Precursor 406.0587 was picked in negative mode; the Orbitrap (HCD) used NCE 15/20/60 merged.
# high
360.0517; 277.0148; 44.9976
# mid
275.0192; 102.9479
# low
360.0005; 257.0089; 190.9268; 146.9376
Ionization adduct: [M+HCOO]-
Formulas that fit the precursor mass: C15H12ClF4N3O (0.0 ppm), C10H9F6N5O3 (-1.3 ppm), C11H13F5N3O3P (-2.7 ppm); 61 CHNOPSFCl formulas within 5 ppm
Which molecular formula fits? C15H12ClF4N3O
Major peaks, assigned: 360.0517 C15H11ClF4N3O-, 277.0148 C11H6ClF4N2-, 257.0089 C11H5ClF3N2-
How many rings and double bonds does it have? 9
Groups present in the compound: amide; benzene ring; imidazole; trifluoromethyl; aryl fluoride; aryl chloride
Connectivity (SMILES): Cn1cc(C(F)(F)F)nc1-c1cc(C(=O)NC2CC2)c(Cl)cc1F
